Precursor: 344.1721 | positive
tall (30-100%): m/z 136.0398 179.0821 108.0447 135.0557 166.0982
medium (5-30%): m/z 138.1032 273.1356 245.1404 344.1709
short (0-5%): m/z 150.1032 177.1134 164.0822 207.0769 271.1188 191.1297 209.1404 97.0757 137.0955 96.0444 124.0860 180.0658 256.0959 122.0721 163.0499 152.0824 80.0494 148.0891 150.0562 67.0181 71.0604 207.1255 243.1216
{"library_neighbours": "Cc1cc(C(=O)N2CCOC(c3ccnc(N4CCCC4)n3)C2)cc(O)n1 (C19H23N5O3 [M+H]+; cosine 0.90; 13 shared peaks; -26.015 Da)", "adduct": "[M+H]+", "candidate_formulas": "C14H30FNO3S2 (-0.8 ppm), C17H21N5O3 (+1.1 ppm), C15H20F3N5O (+8.2 ppm); 42 CHNOPSFCl formulas within 10 ppm", "formula": "C17H21N5O3", "fragments": "179.0821 C9H11N2O2+, 136.0398 C7H6NO2+, 108.0447 C6H6NO+", "rdbe": "10", "smiles": "Cc1cc(C(=O)N2CCOC(c3ccnc(N(C)C)n3)C2)cc(O)n1", "instrument": "Bruker timsTOF Pro 2", "collision_energy": "40 eV", "ccs": "179.9"}
